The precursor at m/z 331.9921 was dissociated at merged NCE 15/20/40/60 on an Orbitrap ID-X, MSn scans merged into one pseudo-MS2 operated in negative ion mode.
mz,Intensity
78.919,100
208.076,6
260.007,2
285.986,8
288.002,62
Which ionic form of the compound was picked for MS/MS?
[M-H]-
So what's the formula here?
C15H12BrNO3
Write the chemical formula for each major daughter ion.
288.002 C14H11BrNO-, 285.986 C14H9BrNO-, 208.076 C14H10NO-, 78.919 Br-
Losses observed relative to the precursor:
CO2 (carbon dioxide) to 288.002; CH2O2 (formic acid (or H2O + CO)) to 285.986
Which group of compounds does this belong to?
Benzenoids > Benzene and substituted derivatives > Benzophenones
Compound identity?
Bromfenac
Molecular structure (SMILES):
Nc1c(CC(=O)O)cccc1C(=O)c1ccc(Br)cc1
